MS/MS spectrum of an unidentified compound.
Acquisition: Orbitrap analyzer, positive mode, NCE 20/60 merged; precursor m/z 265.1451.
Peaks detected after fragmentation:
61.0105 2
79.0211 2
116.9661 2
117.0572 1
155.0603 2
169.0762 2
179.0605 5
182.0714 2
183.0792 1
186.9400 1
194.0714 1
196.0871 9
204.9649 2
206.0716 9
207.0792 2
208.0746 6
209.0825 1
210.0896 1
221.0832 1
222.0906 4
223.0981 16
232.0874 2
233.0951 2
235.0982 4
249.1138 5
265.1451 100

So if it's [M+H]+, the molecule itself is 265.1451 - 1.0073 = 264.1378 Da.
6 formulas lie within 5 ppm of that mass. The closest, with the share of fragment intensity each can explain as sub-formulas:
C16H16N4 +1.2 ppm, 85%
C13H25FS2 -1.3 ppm, 12%
C8H17F5N4 +1.8 ppm, 64%
C12H21FO5 +2.0 ppm, 44%
Peak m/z 196.0871 is consistent with C12H10N3+, a subformula of C16H16N4 but not of C8H17F5N4.
Most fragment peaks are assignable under C16H16N4, so it is kept (+1.2 ppm, RDBE 11).
Peak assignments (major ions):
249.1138 C15H13N4+, loss of CH4
223.0981 C13H11N4+, loss of C3H6
208.0746 C12H8N4+, loss of C4H9
206.0716 C13H8N3+, loss of C3H9N
196.0871 C12H10N3+, loss of C4H7N
Class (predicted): Bipyridines and oligopyridines
In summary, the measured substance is CC1CCc2nc(N)c(C#N)c(-c3cccnc3)c2C1, of composition C16H16N4.
